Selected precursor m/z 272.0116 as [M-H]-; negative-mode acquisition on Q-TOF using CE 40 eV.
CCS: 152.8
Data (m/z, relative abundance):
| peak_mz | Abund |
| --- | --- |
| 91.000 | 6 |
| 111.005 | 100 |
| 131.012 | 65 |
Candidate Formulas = C6H12ClN3O5S (+0.9 ppm), C9H9Cl2N5O (+1.7 ppm), C10H6F3N3OS (+1.9 ppm); 41 CHNOPSFCl formulas within 10 ppm
Formula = C10H6F3N3OS
Smiles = Cc1nsc(NC(=O)c2c(F)ccc(F)c2F)n1
